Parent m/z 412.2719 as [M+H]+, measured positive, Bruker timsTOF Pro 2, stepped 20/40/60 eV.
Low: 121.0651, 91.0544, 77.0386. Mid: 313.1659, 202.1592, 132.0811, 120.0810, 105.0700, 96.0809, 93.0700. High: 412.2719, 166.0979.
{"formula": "C23H33N5O2", "smiles": "CC1CCCN(Cc2ccccc2CNC(=O)Cn2nc3n(c2=O)CCCCC3)C1"}
